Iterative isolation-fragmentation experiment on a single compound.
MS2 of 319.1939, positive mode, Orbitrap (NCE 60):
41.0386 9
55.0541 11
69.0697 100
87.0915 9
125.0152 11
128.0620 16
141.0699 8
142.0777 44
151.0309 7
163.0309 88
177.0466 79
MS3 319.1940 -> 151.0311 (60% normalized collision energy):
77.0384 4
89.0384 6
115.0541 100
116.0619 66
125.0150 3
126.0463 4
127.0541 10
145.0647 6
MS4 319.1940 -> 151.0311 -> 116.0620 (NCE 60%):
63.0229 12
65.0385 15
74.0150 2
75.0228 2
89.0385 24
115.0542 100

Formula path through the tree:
C19H28ClN2+ -(C10H20N2)-> C9H8Cl+ -(Cl)-> C9H8+
Q: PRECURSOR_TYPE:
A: [M+H]+
Q: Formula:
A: C19H27ClN2
Q: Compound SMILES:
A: CC1(C)CCC(CN2CCNCC2)=C(c2ccc(Cl)cc2)C1
